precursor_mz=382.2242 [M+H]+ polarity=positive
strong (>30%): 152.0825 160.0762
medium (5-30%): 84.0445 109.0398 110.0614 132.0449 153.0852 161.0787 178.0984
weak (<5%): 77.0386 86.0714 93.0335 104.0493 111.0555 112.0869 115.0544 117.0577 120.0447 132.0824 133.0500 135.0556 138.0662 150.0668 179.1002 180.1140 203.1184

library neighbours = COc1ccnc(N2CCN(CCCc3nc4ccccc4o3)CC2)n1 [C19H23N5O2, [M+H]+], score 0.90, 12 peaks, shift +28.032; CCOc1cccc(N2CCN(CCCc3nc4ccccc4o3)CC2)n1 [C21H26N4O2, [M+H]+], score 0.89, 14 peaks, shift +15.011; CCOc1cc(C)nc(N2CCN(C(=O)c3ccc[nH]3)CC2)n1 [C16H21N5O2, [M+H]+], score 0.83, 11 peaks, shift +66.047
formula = C21H27N5O2
fragments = 203.1184 C12H15N2O+; 180.1140 C9H14N3O+; 178.0984 C9H12N3O+; 160.0762 C10H10NO+; 152.0825 C7H10N3O+; 135.0556 C7H7N2O+; 132.0449 C8H6NO+; 109.0398 C5H5N2O+
rdbe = 11
groups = tertiary amine; benzene ring; piperazine; pyrimidine
smiles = CCOc1cc(C)nc(N2CCN(CCCc3nc4ccccc4o3)CC2)n1
instrument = Bruker timsTOF Pro 2
collision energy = 60 eV
ccs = 199.6
